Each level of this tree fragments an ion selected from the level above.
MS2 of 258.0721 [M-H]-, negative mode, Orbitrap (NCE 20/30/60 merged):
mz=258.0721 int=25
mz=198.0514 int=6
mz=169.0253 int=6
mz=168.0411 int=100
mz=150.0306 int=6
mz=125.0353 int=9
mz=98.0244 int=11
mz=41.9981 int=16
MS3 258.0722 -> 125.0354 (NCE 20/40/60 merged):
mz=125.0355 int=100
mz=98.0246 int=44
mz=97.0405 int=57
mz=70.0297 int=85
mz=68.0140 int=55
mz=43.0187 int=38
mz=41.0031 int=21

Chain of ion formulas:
C9H12N3O6- -(C4H7NO4)-> C5H5N2O2-
{"formula": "C9H13N3O6", "class": "Nucleosides, nucleotides, and analogues > Nucleoside and nucleotide analogues > 3-ribofuranosylpyrazoles", "smiles": "NC(=O)c1n[nH]c(C2OC(CO)C(O)C2O)c1O", "name": "Pyrazofurin", "main_genus": "Streptomyces"}
